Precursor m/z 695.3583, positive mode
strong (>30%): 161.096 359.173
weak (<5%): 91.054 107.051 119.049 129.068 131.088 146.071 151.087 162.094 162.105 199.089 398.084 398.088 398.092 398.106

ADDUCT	[2M+Na]+
FORMULA	C21H24N2O2
SMILES	COc1ccc(C(NC(=O)CN2CCc3ccccc32)C2CC2)cc1
INSTRUMENT	Bruker timsTOF Pro 2
COLLISION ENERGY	60 eV
CCS	266.0
